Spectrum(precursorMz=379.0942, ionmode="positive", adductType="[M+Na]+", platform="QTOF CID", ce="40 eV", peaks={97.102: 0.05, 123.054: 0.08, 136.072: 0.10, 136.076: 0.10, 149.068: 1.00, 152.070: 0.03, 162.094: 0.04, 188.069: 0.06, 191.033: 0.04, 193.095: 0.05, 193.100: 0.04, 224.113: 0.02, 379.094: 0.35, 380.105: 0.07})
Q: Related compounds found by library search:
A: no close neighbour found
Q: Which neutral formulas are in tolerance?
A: C11H16F4N6OS (+2.1 ppm), C15H20N2O6S (+2.2 ppm), C24H12N4 (-3.4 ppm), C12H24N2O6S2 (-7.3 ppm); 108 CHNOPSFCl formulas within 10 ppm
Q: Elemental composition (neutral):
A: C15H20N2O6S
Q: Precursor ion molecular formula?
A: C15H20N2NaO6S+
Q: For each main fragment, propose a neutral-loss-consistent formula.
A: 193.100 C7H17N2O2S+, 193.095 C8H14N2NaO2+, 152.070 C8H10NO2+, 149.068 C6H10N2NaO+, 136.076 C8H10NO+, 136.072 C6H11NNaO+, 123.054 C6H7N2O+
Q: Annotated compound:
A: 1-(1,3-dioxaindane-5-sulfonyl)-2-(methoxymethyl)-N-methylpyrrolidine-2-carboxamide
Q: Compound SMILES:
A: N(C)C(=O)C1(COC)CCCN1S(=O)(=O)c1ccc2c(c1)OCO2
